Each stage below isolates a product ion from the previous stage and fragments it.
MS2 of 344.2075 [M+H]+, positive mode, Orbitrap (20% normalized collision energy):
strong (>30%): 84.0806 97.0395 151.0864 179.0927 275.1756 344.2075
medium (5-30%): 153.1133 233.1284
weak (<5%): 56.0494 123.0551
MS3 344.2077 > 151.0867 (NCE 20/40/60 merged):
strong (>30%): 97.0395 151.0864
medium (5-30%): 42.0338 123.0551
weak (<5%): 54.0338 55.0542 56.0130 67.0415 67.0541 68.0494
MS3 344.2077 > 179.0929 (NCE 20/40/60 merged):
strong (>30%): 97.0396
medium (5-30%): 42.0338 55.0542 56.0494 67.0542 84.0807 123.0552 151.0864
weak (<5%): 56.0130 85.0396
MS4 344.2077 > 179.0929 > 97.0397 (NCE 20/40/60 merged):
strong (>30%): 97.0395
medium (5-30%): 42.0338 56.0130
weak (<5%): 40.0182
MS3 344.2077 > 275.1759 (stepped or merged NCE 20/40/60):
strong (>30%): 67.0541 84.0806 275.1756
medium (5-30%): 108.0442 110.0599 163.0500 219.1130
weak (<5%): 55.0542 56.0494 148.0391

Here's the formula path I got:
C18H26N5O2+ -(C10H15N3O)-> C8H11N2O+
C18H26N5O2+ -(C10H15NO)-> C8H11N4O+ -(C4H6N2)-> C4H5N2O+
C18H26N5O2+ -(C2H3N3)-> C16H23N2O2+
Suggest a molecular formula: C18H25N5O2. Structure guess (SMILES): CCCCOc1ccc(NC(=O)N2CCC(n3ccnn3)CC2)cc1.
